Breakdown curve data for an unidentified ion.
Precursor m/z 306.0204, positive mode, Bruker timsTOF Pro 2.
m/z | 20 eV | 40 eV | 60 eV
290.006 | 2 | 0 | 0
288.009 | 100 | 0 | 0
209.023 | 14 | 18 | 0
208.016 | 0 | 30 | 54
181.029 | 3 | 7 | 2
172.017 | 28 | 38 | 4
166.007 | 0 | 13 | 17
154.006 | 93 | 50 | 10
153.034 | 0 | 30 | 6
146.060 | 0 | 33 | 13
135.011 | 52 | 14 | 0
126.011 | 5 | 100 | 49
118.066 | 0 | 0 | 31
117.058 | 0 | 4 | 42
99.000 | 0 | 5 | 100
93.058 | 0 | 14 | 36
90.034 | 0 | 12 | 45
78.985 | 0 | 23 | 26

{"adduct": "[M+H]+", "formula": "C11H12ClNO5S", "smiles": "CC(C(=O)Nc1cc(Cl)cc(C(=O)O)c1)S(C)(=O)=O", "name": "3-chloro-5-(2-methanesulfonylpropanamido)benzoic acid"}
